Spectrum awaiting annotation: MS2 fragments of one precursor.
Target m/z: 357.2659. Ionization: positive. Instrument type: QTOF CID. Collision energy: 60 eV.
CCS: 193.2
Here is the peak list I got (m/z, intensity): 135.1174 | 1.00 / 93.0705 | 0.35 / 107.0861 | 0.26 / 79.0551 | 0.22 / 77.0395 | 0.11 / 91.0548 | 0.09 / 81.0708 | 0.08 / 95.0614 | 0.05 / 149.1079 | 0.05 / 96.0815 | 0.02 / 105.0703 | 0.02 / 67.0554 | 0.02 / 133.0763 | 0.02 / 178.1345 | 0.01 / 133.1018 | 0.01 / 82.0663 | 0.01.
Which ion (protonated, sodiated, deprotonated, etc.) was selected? [M+H]+
Determine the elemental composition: C21H32N4O
Identify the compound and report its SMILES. Cn1nccc1C1CCCCN1CC(=O)NC1C2CC3CC(C2)CC1C3
